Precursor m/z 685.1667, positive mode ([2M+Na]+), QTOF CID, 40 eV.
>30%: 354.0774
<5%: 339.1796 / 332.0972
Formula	C17H17NO4S
Fragments	354.0774 C17H17NNaO4S+
